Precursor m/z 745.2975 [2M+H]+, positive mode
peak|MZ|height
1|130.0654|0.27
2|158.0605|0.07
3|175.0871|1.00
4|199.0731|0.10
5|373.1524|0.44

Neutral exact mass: 372.1449
Which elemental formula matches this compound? C21H19F3N2O
Fragmentation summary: 373.1524 C21H20F3N2O+, 199.0731 C11H10F3+, 175.0871 C10H11N2O+, 158.0605 C10H8NO+, 130.0654 C9H8N+
Candidate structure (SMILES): O=C(Cc1c[nH]c2ccccc12)NC1(c2cccc(C(F)(F)F)c2)CCC1
Instrument: Bruker timsTOF Pro 2
Which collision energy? 40 eV
Collision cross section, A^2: 261.2
